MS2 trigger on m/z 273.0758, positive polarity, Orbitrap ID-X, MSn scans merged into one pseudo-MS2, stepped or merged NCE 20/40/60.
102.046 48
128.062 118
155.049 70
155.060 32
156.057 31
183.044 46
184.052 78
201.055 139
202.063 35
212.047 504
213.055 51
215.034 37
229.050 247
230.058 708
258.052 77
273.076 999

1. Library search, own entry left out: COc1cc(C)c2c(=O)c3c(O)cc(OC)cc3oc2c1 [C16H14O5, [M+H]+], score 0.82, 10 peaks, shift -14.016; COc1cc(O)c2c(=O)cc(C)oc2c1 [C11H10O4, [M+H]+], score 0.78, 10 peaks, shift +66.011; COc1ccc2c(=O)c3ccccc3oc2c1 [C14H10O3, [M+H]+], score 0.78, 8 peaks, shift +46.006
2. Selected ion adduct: [M+H]+
3. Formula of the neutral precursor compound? C15H12O5
4. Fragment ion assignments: 230.058 C13H10O4+; 229.050 C13H9O4+; 212.047 C13H8O3+
5. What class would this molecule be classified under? Organoheterocyclic compounds > Benzopyrans > 1-benzopyrans
6. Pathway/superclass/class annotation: Polyketides > Xanthones > Methyl xanthones
7. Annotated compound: Griseoxanthone C
8. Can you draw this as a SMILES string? COc1cc(O)c2c(=O)c3c(C)cc(O)cc3oc2c1
